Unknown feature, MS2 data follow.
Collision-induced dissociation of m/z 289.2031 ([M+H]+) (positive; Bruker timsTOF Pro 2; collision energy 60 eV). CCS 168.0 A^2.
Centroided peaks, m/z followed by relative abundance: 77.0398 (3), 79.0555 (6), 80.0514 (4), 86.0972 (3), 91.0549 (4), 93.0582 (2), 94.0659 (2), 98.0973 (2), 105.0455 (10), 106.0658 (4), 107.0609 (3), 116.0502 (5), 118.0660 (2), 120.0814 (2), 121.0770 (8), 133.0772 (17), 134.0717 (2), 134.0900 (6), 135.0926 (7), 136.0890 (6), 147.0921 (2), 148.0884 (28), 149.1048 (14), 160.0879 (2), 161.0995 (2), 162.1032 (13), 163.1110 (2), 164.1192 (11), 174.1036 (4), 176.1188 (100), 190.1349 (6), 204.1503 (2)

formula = C16H24N4O
groups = lactam; aniline nitrogen; pyrimidine
smiles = c12cnc(N3CCCN(CCC)C(=O)C3)nc1CCCC2
